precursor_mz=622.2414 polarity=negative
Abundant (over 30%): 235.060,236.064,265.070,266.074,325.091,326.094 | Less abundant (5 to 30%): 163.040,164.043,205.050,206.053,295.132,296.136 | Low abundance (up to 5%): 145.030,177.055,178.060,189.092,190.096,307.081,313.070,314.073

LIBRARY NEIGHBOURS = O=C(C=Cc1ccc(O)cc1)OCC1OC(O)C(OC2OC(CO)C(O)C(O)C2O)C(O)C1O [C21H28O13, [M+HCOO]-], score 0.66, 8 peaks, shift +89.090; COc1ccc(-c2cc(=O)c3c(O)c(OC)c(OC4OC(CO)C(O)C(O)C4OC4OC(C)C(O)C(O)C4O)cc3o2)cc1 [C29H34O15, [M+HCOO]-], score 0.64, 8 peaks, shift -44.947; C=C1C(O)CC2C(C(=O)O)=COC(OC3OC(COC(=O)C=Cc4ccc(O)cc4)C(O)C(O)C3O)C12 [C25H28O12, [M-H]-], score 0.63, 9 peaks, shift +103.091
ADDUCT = [M]-
NEUTRAL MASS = 622.2414
FORMULA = C34H38O11
PRECURSOR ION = C34H38O11-
FRAGMENTS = 325.091 C15H17O8-, 313.070 C17H13O6-, 295.132 C19H19O3-, 265.070 C13H13O6-, 235.060 C12H11O5-, 205.050 C11H9O4-, 177.055 C10H9O3-, 163.040 C9H7O3-
DIAGNOSTIC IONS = 163.040 = coumarate
CLASS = Diarylheptanoids / Linear diarylheptanoids
SMILES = O=C(CCc1ccc(O)cc1)CC(CCc1ccc(O)cc1)OC1OC(COC(=O)C=Cc2ccc(O)cc2)C(O)C(O)C1O
INSTRUMENT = Orbitrap ID-X
COLLISION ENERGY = NCE 20
